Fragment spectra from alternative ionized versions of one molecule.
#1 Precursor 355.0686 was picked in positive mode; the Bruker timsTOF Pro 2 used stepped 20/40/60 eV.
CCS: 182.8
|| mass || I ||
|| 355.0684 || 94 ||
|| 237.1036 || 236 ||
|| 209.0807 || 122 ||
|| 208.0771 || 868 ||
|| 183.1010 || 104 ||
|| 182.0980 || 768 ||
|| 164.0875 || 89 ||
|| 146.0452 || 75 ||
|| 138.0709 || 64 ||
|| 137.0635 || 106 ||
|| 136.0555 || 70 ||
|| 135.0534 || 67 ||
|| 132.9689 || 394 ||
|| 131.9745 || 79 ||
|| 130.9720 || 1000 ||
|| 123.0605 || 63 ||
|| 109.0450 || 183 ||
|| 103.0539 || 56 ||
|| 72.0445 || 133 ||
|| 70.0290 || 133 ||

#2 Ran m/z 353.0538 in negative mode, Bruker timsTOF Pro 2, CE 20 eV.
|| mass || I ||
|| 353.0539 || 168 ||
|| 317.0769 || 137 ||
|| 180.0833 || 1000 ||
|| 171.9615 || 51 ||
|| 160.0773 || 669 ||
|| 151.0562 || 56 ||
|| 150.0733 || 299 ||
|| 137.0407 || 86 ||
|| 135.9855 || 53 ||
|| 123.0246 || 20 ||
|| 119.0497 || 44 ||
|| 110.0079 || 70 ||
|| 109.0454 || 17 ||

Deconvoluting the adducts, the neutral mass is 354.0613 from 355.0686 as [M+H]+, 354.0611 from 353.0538 as [M-H]-.
Question: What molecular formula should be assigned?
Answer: C16H16ClFN2O2S
Question: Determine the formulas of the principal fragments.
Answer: from the [M+H]+ precursor, 237.1036 C12H14FN2O2+; 208.0771 C11H11FNO2+; 182.0980 C10H13FNO+; 130.9720 C5H4ClS+; 109.0450 C7H6F+
Question: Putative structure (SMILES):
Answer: c1cc(F)ccc1C1CN(C(=O)NCc2ccc(Cl)s2)CCO1
